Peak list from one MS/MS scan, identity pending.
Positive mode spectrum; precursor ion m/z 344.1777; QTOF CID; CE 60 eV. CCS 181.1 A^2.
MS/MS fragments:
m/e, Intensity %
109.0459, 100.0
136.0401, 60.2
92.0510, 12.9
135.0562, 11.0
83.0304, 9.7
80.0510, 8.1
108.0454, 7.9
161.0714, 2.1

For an [M+H]+ ion, the uncharged species has mass 344.1777 - 1.0073 = 343.1704 Da.
Accurate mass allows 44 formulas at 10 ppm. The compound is C19H22FN3O2 (+2.4 ppm, 10 rings plus double bonds).
Diagnostic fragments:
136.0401 C7H6NO2+, loss of C12H17FN2
109.0459 C7H6F+, loss of C12H17N3O2; fluorobenzyl
Correct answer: Cc1cc(=O)c(C(=O)N2CCCN(Cc3ccc(F)cc3)CC2)c[nH]1 with formula C19H22FN3O2
